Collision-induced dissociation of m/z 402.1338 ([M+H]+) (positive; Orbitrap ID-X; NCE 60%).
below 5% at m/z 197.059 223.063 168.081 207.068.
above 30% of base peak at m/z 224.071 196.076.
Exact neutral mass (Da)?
401.1263
Precursor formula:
C24H20NO5+
Formula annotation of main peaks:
224.071 C14H10NO2+; 196.076 C13H10NO+
m/z 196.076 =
C13H10NO+
Lost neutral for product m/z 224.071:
C10H10O3
What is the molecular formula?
C24H19NO5
Sum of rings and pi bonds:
16
Can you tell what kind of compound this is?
Benzenoids / Phenol esters
Functional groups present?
ester, lactam, benzene ring
Structure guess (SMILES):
CC(=O)Oc1ccc(C2(c3ccc(OC(C)=O)cc3)C(=O)Nc3ccccc32)cc1
State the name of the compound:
Oxyphenisatin acetate
